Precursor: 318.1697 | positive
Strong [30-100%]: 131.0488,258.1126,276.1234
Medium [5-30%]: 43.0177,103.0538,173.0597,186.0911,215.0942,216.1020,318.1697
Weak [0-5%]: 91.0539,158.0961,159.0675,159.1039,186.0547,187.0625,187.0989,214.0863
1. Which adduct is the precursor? [M+H]+
2. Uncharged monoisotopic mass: 317.1627
3. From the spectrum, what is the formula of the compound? C18H23NO4
4. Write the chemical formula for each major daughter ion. 276.1234 C15H18NO4+; 258.1126 C15H16NO3+; 215.0942 C13H13NO2+; 186.0911 C12H12NO+; 173.0597 C11H9O2+; 131.0488 C9H7O+; 103.0538 C8H7+; 43.0177 C2H3O+
5. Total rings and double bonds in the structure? 8
6. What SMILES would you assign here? CC(=O)C1=C(O)C(=O)N(CCCOC(C)C)C1c1ccccc1
7. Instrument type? Orbitrap ID-X
8. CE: stepped or merged NCE 15/20/60
